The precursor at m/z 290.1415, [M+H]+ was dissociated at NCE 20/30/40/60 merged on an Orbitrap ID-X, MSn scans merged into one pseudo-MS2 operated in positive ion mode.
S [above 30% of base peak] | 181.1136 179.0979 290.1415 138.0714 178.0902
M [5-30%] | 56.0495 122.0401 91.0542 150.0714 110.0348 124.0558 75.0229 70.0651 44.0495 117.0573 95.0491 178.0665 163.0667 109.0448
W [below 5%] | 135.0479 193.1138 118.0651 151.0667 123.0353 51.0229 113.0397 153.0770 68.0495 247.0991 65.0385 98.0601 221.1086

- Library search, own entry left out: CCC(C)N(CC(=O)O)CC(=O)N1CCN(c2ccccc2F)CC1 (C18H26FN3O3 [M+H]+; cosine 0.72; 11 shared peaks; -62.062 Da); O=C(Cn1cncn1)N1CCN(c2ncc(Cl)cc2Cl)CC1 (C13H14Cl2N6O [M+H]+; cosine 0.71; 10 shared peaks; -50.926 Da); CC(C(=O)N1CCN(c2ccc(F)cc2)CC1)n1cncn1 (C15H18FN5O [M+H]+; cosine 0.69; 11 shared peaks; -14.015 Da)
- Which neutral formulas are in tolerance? C14H16FN5O (+1.2 ppm), C10H21F2NO6 (+1.8 ppm), C13H23NO4S (-1.9 ppm), C14H24FNS2 (+2.8 ppm), C12H21FN3O2P (-4.6 ppm); 8 CHNOPSFCl formulas within 5 ppm
- Assigned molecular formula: C14H16FN5O
- Assign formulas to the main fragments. 181.1136 C10H14FN2+; 179.0979 C10H12FN2+; 138.0714 C8H9FN+
- Best-matching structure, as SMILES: O=C(Cn1cncn1)N1CCN(c2ccccc2F)CC1
